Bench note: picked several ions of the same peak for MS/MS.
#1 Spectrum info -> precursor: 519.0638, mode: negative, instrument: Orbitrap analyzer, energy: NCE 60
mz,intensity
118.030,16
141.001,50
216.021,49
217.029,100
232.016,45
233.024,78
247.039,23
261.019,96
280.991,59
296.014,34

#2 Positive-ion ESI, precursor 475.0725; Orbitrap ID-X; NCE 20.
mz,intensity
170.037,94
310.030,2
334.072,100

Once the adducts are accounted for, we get 474.0656 from 519.0638 as [M+HCOO]-, 474.0652 from 475.0725 as [M+H]+.
{"formula": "C22H19ClN2O6S", "fragments": "from the [M+HCOO]- precursor, 296.014 C13H11ClNO3S-; 141.001 C6H5O2S-; 118.030 C7H4NO-", "smiles": "COc1ccc(Cl)cc1N(CC(=O)Nc1ccc2c(c1)OCO2)S(=O)(=O)c1ccccc1"}
